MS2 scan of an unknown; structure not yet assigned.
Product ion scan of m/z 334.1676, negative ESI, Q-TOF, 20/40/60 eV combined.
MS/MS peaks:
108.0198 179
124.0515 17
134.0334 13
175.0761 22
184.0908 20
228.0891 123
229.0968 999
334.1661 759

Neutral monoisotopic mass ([M-H]-): 334.1676 + 1.0073 = 335.1749 Da
Formula: C19H21N5O, +0.8 ppm, RDBE 12 (one of 28 candidates at 10 ppm).
Proposed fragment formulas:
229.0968 C11H11N5O-, loss of C8H9
228.0891 C11H10N5O-, loss of C8H10
108.0198 C4H2N3O-, loss of C15H18N2
The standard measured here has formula C19H21N5O and structure CC(c1ccccc1)n1cc(NC(=O)c2cn(C)nc2C2CC2)cn1.
